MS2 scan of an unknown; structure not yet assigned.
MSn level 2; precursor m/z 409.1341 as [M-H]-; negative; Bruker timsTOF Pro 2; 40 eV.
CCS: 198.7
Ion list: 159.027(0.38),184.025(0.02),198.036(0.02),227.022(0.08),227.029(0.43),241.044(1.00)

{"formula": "C21H22N4O3S", "smiles": "c1sc2ncnc(OCC(=O)NCCCN3CCCC3=O)c2c1-c1ccccc1", "name": "N-[3-(2-oxopyrrolidin-1-yl)propyl]-2-({5-phenylthieno[2,3-d]pyrimidin-4-yl}oxy)acetamide"}
